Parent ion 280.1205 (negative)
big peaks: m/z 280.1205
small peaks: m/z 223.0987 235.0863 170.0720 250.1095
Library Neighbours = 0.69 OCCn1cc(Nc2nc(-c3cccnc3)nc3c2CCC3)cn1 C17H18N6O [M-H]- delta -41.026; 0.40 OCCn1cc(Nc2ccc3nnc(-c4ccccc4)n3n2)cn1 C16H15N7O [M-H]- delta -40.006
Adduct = [M-H]-
Formula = C15H15N5O
Precursor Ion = C15H14N5O-
Smiles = c1cccc(-c2nccc(Nc3cnn(CCO)c3)n2)c1
Instrument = Orbitrap ID-X
Collision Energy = NCE 20
